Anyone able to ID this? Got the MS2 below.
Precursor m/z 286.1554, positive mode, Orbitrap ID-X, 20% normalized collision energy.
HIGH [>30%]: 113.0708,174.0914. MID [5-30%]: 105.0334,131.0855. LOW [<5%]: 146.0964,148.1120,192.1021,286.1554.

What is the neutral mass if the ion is [M+H]+? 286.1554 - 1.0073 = 285.1481 Da.
The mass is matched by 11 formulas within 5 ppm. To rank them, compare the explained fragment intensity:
C16H19N3O2 +1.4 ppm, 100%
C7H21FN7O2P +1.0 ppm, 93%
C13H20FN3O3 -2.6 ppm, 72%
C11H20ClN7 +4.4 ppm, 43%
Scoring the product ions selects C16H19N3O2 (mass error +1.4 ppm, RDBE 9).
Proposed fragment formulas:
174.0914 C11H12NO+, loss of C5H8N2O
148.1120 C10H14N+, loss of C6H6N2O2
131.0855 C10H11+, loss of C6H9N3O2
113.0708 C5H9N2O+, loss of C11H11NO
Proposed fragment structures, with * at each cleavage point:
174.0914 *C(=O)N1CCCC1c1ccccc1
148.1120 *N1CCCC1c1ccccc1
131.0855 *CCCC(*)c1ccccc1
113.0708 *NCc1cc(C)on1
Spectrum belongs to N-[(5-methyl-1,2-oxazol-3-yl)methyl]-2-phenylpyrrolidine-1-carboxamide (C16H19N3O2); structure given as Cc1cc(CNC(=O)N2CCCC2c2ccccc2)no1.
